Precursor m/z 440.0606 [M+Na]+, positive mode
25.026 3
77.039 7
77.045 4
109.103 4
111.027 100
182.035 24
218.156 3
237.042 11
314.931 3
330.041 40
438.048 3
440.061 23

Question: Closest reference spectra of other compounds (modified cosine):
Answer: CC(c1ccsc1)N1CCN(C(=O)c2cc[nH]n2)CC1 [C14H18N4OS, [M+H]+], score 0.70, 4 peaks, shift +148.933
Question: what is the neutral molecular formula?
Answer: C20H19NO5S2
Question: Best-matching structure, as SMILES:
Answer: Cc1ccsc1CN(C(=O)c1cc2ccccc2oc1=O)C1CCS(=O)(=O)C1
Question: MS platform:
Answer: Bruker timsTOF Pro 2
Question: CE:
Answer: 40 eV
Question: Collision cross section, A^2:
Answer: 269.6
